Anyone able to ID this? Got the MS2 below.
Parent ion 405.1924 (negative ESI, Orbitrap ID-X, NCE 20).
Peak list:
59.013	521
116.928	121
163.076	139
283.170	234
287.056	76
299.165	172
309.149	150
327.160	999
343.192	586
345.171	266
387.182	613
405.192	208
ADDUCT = [M-H]-
FORMULA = C22H30O7
SMILES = C=C1C(=O)C23C(O)C1CCC2C12COC3(O)C(O)C1C(C)(C)CCC2OC(C)=O
NAME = Lasiokaurin
MAIN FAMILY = Lamiaceae
